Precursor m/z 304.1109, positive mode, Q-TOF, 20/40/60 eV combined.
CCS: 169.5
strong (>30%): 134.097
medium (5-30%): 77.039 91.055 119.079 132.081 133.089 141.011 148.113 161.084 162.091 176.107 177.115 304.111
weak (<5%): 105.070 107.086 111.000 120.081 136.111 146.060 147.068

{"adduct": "[M+H]+", "formula": "C17H18ClNO2", "smiles": "O(CC(=O)Nc1c(C)cc(C)cc1C)c1ccccc1Cl"}
